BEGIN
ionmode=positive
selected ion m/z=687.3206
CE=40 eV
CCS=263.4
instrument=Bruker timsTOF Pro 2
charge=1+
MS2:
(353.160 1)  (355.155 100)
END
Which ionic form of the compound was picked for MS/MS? [2M+Na]+. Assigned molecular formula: C17H21FN4O2.
